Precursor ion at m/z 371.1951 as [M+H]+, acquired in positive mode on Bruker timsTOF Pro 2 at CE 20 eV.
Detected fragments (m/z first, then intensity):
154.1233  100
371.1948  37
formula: C19H25F3N2O2
groups: amide; tertiary amine; benzene ring; morpholine; trifluoromethyl
smiles: CN(Cc1ccccc1C(F)(F)F)C(=O)C1COCCN1CC1CCC1
name: 4-(cyclobutylmethyl)-N-methyl-N-{[2-(trifluoromethyl)phenyl]methyl}morpholine-3-carboxamide
